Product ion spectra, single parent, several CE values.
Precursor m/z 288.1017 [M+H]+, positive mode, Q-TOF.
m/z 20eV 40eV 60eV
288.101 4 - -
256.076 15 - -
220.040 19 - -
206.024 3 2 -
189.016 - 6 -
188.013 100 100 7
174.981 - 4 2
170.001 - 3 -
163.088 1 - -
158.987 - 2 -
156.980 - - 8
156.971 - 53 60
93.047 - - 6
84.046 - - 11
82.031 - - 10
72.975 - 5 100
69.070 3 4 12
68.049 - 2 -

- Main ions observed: 256.076 C10H14N3O3S+, 220.040 C6H10N3O4S+, 188.013 C5H6N3O3S+, 156.971 C4HN2O3S+, 69.070 C5H9+
- What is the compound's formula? C11H17N3O4S
- Compound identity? methyl 5-[(1-cyclopropylethyl)(methyl)sulfamoyl]-1H-pyrazole-3-carboxylate
- Putative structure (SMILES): COC(=O)c1cc(S(=O)(=O)N(C)C(C)C2CC2)[nH]n1
